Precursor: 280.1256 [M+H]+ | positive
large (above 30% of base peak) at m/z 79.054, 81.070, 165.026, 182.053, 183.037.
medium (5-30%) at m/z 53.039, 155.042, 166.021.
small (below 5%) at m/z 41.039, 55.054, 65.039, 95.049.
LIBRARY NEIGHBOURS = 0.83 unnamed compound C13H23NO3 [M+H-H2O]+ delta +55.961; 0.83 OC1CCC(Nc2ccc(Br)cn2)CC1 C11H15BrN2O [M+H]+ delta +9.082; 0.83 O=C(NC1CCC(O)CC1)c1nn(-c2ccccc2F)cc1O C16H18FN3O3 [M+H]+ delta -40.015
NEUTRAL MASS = 279.1183
CANDIDATE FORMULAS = C14H15F2N3O (0.0 ppm), C6H17ClF3N7 (-1.0 ppm), C9H21N5OS2 (-1.5 ppm), C11H16F3N3O2 (-4.1 ppm); 11 CHNOPSFCl formulas within 5 ppm
FORMULA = C14H15F2N3O
PRECURSOR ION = C14H16F2N3O+
FRAGMENTS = 182.053 C8H6F2N3+, 165.026 C8H3F2N2+, 81.070 C6H9+, 79.054 C6H7+, 53.039 C4H5+
RDBE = 8
SMILES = OC1CCC(Nc2cnc3cc(F)c(F)cc3n2)CC1
INSTRUMENT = Orbitrap ID-X
COLLISION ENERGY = NCE 60
